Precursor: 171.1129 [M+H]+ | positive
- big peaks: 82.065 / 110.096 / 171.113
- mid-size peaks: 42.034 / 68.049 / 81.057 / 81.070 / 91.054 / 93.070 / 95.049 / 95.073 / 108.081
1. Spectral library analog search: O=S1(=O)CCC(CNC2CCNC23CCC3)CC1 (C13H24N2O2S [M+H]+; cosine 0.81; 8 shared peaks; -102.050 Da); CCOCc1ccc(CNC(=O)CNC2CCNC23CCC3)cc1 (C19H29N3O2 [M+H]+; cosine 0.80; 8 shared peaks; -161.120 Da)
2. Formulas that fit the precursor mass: C8H14N2O2 (+0.6 ppm)
3. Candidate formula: C8H14N2O2
4. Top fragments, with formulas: 110.096 C7H12N+, 108.081 C7H10N+, 95.073 C6H9N+, 93.070 C7H9+, 91.054 C7H7+, 82.065 C5H8N+, 81.070 C6H9+, 68.049 C4H6N+
5. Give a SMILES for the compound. NC1(C(=O)O)CN2CCC1CC2
6. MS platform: Orbitrap ID-X
7. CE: NCE 45
